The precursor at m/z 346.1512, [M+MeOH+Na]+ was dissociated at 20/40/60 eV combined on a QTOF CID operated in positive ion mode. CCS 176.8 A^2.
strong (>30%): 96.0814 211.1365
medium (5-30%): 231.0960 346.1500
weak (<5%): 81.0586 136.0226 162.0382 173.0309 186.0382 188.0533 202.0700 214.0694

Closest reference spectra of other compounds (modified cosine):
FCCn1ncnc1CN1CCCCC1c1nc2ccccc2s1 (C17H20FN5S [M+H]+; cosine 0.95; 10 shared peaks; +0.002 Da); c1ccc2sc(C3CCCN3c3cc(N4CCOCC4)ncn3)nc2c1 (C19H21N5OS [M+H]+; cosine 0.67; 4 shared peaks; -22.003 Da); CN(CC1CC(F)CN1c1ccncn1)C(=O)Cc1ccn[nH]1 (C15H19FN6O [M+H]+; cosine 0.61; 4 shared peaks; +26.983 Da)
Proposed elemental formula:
C18H17N3O
Output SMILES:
CC(Nc1ccc2c(c1)NC(=O)CC2)c1cccc(C#N)c1
State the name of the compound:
3-{1-[(2-oxo-1,2,3,4-tetrahydroquinolin-7-yl)amino]ethyl}benzonitrile
